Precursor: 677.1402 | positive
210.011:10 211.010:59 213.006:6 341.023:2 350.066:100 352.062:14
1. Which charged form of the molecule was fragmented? [2M+Na]+
2. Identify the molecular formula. C15H18FNO2S2
3. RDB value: 7
4. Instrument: Bruker timsTOF Pro 2
5. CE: 40 eV
6. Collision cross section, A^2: 239.7
